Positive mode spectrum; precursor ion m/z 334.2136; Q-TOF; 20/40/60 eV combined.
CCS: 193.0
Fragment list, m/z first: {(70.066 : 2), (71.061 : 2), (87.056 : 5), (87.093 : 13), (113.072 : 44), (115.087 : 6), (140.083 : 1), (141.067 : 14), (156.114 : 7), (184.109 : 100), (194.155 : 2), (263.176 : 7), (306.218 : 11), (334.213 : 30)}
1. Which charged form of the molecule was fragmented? [M+H]+
2. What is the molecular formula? C18H27N3O3
3. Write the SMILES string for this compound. C(COc1cccc(C(C)(C)C)c1)NC(=O)N1CCNC(=O)C1C
